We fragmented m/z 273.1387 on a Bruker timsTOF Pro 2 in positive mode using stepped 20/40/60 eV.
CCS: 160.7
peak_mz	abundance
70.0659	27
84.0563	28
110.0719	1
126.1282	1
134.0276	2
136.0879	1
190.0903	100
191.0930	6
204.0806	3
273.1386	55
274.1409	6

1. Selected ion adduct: [M+H]+
2. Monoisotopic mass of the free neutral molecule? 272.1307
3. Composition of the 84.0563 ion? C3H6N3+
4. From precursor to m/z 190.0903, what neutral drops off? C3H5N3
5. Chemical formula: C11H20N4O2S
6. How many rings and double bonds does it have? 4
7. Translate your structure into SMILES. C1CCN(S(=O)(=O)CC(C)C)C1c1nncn1C
